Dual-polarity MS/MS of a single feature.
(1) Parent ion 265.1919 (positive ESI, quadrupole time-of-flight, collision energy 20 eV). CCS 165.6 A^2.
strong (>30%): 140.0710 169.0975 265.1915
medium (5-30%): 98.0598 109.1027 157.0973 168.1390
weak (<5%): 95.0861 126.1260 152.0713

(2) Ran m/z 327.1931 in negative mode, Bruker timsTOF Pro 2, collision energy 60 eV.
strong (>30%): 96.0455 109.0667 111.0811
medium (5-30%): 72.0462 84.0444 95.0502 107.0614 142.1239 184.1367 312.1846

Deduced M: 282.1952 from 265.1919 as [M+H-H2O]+; 282.1949 from 327.1931 as [M+HCOO]-.
Formula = C15H26N2O3
Fragments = from the [M+HCOO]- precursor, 142.1239 C8H16NO-, 111.0811 C7H11O-, 109.0667 C7H9O-, 96.0455 C5H6NO-, 95.0502 C6H7O-
Smiles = CC1(C)CCCC1(O)CNC(=O)CC1CCCC(=O)N1
Name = N-[(1-hydroxy-2,2-dimethylcyclopentyl)methyl]-2-(6-oxopiperidin-2-yl)acetamide
